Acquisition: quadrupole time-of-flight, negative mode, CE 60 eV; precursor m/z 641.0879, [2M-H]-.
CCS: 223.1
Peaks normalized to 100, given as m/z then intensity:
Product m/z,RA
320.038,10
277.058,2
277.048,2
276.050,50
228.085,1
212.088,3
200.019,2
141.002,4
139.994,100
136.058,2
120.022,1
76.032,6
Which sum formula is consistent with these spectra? C15H12FNO4S. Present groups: carboxylic acid; aniline nitrogen; sulfonamide; benzene ring; aryl fluoride. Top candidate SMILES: O=C(O)c1ccc(S(=O)(=O)N2CCc3ccc(F)cc32)cc1. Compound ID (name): 4-[(6-fluoro-2,3-dihydro-1H-indol-1-yl)sulfonyl]benzoic acid.
